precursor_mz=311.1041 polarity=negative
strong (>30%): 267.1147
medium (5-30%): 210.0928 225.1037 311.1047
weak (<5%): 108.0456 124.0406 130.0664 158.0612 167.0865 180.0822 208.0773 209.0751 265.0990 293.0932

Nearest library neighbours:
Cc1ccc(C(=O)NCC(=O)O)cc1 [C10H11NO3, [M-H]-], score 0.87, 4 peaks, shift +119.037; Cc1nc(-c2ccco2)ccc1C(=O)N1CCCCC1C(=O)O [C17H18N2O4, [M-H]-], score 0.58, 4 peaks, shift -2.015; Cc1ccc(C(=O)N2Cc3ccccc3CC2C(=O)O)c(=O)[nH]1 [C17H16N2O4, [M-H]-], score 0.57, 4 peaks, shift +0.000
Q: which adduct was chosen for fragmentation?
[M-H]-
Which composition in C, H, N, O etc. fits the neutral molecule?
C17H16N2O4
What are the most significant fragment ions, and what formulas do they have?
267.1147 C16H15N2O2-, 265.0990 C16H13N2O2-, 225.1037 C14H13N2O-
Structure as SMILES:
Cn1cc(C(=O)N2Cc3ccccc3CC2C(=O)O)ccc1=O
Compound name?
2-(1-methyl-6-oxo-1,6-dihydropyridine-3-carbonyl)-1,2,3,4-tetrahydroisoquinoline-3-carboxylic acid
Instrument:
Bruker timsTOF Pro 2
Collision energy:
20/40/60 eV combined
CCS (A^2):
174.9
